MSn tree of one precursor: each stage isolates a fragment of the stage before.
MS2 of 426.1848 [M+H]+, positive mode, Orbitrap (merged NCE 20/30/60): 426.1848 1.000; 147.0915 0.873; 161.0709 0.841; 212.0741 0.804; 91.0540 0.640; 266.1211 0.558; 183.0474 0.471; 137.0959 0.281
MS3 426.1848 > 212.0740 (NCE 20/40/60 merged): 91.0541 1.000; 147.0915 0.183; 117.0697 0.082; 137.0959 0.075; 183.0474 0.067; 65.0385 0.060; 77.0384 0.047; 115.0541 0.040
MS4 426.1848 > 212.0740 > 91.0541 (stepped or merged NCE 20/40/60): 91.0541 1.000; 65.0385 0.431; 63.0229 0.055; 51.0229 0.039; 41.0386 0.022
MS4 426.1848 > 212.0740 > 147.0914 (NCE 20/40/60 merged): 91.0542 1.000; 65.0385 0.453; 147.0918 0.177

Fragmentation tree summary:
C23H28N3O3S+ -(C13H14N2O)-> C10H14NO2S+ -(C3H7NO2S)-> C7H7+
1. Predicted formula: C23H27N3O3S
2. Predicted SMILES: CCCc1ccc(S(=O)(=O)N2CCC(n3cnc4c(C)cccc4c3=O)CC2)cc1
3. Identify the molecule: 8-METHYL-3-[1-(4-PROPYLBENZENESULFONYL)PIPERIDIN-4-YL]-3,4-DIHYDROQUINAZOLIN-4-ONE
